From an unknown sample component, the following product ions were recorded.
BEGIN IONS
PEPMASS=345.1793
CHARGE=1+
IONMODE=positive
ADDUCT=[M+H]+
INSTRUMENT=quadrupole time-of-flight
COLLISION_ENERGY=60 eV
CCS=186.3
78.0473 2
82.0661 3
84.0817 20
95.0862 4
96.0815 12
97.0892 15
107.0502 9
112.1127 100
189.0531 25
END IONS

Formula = C17H23F3N2O2
Smiles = CC1(C)CCCNC1C(=O)NCc1ccc(OCC(F)(F)F)cc1
